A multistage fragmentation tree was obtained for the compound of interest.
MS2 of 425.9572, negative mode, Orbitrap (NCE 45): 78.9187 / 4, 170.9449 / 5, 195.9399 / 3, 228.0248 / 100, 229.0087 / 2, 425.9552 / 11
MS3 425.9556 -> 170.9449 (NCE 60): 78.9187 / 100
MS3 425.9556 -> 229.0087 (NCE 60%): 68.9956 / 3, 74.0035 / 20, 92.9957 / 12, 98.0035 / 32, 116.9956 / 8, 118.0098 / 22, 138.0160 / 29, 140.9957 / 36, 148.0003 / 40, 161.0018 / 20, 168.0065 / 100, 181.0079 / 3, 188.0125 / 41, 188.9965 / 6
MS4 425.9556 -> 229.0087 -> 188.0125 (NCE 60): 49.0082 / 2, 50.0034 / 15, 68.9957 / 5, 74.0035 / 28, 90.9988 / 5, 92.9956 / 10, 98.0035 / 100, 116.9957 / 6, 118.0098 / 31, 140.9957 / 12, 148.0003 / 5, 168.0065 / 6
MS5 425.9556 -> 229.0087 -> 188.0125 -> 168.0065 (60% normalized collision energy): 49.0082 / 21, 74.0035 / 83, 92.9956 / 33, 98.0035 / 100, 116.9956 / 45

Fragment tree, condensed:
C15H7BrF6NO2- -(C9H3F6NO)-> C6H4BrO-
- Adduct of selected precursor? [M-H]-
- Anyone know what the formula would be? C15H8BrF6NO2
- Which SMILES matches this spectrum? O=C(Nc1cc(C(F)(F)F)ccc1C(F)(F)F)c1cc(Br)ccc1O
